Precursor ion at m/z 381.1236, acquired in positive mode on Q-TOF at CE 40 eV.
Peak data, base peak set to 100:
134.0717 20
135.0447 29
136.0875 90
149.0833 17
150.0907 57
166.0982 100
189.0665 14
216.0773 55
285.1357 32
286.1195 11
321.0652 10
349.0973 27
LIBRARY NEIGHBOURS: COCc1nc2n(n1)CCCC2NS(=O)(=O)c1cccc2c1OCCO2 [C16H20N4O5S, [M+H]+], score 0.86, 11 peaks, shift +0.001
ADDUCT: [M+H]+
CANDIDATE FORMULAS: C13H22Cl2F4N4 (+1.5 ppm), C16H20N4O5S (+2.3 ppm), C15H25Cl2F3O3 (+8.0 ppm), C10H25N2O11P (-8.6 ppm), C13H28Cl2FN2O3P (-9.3 ppm); 150 CHNOPSFCl formulas within 10 ppm
FORMULA: C16H20N4O5S
GROUPS: methoxy, sulfonamide, benzene ring
SMILES: O(C)Cc1nc2n(n1)CCCC2NS(=O)(=O)c1ccc2c(c1)OCCO2
